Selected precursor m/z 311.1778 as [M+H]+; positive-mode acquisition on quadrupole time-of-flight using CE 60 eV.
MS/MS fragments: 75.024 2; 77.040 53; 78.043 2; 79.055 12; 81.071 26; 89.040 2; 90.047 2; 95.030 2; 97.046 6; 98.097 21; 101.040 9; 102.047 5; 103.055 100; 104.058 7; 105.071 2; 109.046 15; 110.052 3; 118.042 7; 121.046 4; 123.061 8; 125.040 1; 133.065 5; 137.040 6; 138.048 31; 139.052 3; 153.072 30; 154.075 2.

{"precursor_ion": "C16H24FN2O3+", "formula": "C16H23FN2O3", "rdbe": "6", "groups": "alcohol; methoxy; urea; benzene ring; aryl fluoride", "name": "3-[1-(2-fluoro-6-methoxyphenyl)ethyl]-1-(2-hydroxycyclohexyl)urea", "smiles": "COc1cccc(F)c1C(C)NC(=O)NC1CCCCC1O"}
